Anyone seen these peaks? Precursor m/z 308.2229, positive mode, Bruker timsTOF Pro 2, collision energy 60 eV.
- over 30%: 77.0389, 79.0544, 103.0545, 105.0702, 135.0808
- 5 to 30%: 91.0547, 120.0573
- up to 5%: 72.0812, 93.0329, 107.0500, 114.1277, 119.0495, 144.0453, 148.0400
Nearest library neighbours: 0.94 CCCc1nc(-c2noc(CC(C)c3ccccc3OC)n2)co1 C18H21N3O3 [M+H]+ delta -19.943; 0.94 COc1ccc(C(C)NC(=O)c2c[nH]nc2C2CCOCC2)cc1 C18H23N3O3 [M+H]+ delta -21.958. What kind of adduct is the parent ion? [M+H]+. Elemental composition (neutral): C18H29NO3. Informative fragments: 91.0547 = benzyl/tropylium, 77.0389 = phenyl. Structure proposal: CCC(NC(=O)CC(C)c1ccccc1OC)C(O)C(C)C. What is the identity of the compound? N-(4-hydroxy-5-methylhexan-3-yl)-3-(2-methoxyphenyl)butanamide.
